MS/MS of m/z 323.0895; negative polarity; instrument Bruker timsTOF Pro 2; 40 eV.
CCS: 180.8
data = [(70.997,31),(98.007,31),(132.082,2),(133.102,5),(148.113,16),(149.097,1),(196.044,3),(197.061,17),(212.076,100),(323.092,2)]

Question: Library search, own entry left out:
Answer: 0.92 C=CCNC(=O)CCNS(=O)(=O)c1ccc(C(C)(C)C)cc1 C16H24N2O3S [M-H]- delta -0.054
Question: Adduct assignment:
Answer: [M-H]-
Question: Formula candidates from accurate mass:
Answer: C15H20N2O2S2 (+0.5 ppm), C12H18F6OS (-4.6 ppm), C15H12F4N4 (-9.4 ppm); 75 CHNOPSFCl formulas within 10 ppm
Question: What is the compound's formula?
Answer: C15H20N2O2S2
Question: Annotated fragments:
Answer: 212.076 C10H14NO2S-, 133.102 C10H13-, 98.007 C4H4NS-
Question: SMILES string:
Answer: Cc1ncsc1CNS(=O)(=O)c1ccc(C(C)(C)C)cc1
